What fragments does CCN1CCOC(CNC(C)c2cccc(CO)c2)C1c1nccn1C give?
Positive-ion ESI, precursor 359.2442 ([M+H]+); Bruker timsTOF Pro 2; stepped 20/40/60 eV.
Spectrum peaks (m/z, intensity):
tall [over 30%]: 114.0918, 135.0809
medium [5 to 30%]: 85.0522, 105.0703, 117.0704, 125.0714, 126.0918, 164.1076, 277.1917, 359.2449
short [up to 5%]: 83.0602, 84.0809
